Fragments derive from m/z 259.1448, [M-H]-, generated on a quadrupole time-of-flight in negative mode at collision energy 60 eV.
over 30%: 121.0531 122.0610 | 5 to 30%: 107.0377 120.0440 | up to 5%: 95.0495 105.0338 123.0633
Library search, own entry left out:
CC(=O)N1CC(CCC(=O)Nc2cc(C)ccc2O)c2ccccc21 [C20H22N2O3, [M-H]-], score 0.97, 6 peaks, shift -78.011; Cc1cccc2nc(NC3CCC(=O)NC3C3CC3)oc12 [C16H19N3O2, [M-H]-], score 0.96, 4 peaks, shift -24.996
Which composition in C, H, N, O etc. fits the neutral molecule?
C15H20N2O2
Proposed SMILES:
Cc1ccc(O)c(NC(=O)C2C3CCC(C3)C2N)c1
